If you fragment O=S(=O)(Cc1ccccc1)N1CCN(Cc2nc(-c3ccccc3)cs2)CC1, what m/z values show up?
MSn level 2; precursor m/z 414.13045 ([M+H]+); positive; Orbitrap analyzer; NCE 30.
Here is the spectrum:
91.05415 (100, C7H7+), 174.03744 (40, C10H8NS+), 253.10095 (38), 189.13880 (33), 99.09159 (21, C5H11N2+), 350.16890 (12), 84.06813 (11, C4H8N2+), 258.10636 (10, C14H16N3S+), 414.13090 (8, C21H24N3O2S2+), 176.05311 (7, C10H10NS+), 264.08437 (4), 97.07597 (4, C5H9N2+), 175.12323 (4), 252.08447 (3), 70.06502 (2, C4H8N+)
